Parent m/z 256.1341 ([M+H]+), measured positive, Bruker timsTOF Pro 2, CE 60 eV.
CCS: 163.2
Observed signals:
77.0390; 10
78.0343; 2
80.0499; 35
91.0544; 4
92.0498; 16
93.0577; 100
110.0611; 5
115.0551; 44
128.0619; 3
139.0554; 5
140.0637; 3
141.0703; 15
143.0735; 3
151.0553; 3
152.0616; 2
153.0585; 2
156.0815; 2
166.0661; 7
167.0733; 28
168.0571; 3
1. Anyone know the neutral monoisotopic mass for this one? 255.1259
2. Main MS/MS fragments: 167.0733 C12H9N+; 93.0577 C6H7N+; 80.0499 C5H6N+
3. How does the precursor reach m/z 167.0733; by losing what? C4H9O2
4. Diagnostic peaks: 77.0390 = phenyl
5. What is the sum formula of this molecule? C16H17NO2
6. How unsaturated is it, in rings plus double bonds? 9
7. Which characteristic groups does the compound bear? amide, benzene ring
8. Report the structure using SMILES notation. CCCC(=O)Nc1cccc(Oc2ccccc2)c1
9. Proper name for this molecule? N-(3-phenoxyphenyl)butanamide
